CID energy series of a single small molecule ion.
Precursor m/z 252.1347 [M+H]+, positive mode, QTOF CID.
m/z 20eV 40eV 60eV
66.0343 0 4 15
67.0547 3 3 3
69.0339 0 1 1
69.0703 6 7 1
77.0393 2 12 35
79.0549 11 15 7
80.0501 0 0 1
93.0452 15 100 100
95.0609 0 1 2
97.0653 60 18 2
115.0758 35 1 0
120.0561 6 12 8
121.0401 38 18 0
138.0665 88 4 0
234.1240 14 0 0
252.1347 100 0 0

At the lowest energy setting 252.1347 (C12H18N3O3+) is the base peak; at the highest, 93.0452 (C5H5N2+) is.
formula	C12H17N3O3
name	N-[3-(2-hydroxyethyl)oxolan-3-yl]-3-methylpyrazine-2-carboxamide
smiles	Cc1nccnc1C(=O)NC1(CCO)CCOC1
